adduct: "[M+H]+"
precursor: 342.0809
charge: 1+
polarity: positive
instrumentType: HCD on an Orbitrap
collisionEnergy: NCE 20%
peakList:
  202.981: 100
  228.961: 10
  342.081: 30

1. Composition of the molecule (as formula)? C14H20BrN3O2
2. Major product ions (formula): 228.961 C7H6BrN2O2+, 202.981 C6H8BrN2O+
3. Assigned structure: CC(C)C1(CNC(=O)Nc2cc(=O)n(C)cc2Br)CC1
